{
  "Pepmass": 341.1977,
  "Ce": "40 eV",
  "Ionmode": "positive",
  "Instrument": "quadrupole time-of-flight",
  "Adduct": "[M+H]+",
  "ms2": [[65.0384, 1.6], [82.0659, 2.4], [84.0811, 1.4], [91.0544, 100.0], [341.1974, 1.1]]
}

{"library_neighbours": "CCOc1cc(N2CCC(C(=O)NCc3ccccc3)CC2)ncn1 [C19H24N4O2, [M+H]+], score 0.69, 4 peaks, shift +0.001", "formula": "C19H24N4O2", "groups": "amide, benzene ring, piperidine", "smiles": "CC(OCc1ccccc1)C(=O)N1CCC(Nc2cccnn2)CC1", "name": "2-(benzyloxy)-1-{4-[(pyridazin-3-yl)amino]piperidin-1-yl}propan-1-one"}
